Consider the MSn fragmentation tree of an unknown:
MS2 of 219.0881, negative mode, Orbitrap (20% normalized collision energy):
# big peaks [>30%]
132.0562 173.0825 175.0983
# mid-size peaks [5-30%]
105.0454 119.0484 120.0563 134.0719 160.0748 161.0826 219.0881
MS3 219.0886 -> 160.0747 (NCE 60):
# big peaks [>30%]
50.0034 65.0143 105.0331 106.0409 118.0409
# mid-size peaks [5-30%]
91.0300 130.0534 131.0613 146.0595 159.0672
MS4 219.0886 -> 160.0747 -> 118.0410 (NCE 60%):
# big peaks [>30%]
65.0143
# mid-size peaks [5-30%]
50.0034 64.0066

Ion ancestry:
C10H11N4O2- -(C2H3O2)-> C8H8N4- -(C2H4N)-> C6H4N3-
ADDUCT	[M-H]-
FORMULA	C10H12N4O2
SMILES	C(C(=O)O)n1ccc(-c2cn(C)nc2C)n1
